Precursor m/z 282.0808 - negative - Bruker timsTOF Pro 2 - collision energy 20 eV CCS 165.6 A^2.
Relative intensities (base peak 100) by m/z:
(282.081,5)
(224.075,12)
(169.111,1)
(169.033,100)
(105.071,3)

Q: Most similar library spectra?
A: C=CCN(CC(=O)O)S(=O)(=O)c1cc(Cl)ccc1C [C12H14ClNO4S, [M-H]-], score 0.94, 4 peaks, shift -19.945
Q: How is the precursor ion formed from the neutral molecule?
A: [M-H]-
Q: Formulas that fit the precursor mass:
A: C13H17NO4S (+0.9 ppm), C13H15ClFN3O (-2.4 ppm), C10H16ClF2N3O2 (-6.5 ppm), C10H19Cl2N3O2 (+9.3 ppm); 28 CHNOPSFCl formulas within 10 ppm
Q: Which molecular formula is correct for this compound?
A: C13H17NO4S
Q: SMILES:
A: C=CCN(CC(=O)O)S(=O)(=O)c1ccc(C)c(C)c1
